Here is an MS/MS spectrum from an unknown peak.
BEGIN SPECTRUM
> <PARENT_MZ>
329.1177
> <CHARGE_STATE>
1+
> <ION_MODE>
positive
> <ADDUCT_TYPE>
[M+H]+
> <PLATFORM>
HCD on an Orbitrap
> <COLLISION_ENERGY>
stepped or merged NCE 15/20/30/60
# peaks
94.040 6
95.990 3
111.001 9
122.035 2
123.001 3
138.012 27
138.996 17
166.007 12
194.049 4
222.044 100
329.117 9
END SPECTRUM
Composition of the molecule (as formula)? C15H16N6OS
SMILES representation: CCn1nnc2c(SCC(=O)N(C)c3ccccc3)ncnc21
